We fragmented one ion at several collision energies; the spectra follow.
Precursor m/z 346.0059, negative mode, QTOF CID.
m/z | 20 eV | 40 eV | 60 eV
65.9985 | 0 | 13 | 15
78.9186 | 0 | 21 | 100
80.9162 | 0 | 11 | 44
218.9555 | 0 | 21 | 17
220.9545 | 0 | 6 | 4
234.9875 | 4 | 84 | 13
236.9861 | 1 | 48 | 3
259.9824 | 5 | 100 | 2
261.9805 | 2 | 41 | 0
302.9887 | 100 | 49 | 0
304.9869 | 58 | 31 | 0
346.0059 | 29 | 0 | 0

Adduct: [M-H]-
Formula: C12H10BrN7O
Smiles: Cc1c(C(=O)Nc2nnn[nH]2)cnn1-c1cccc(Br)c1
Name: 1-(3-bromophenyl)-5-methyl-N-(1H-1,2,3,4-tetrazol-5-yl)-1H-pyrazole-4-carboxamide
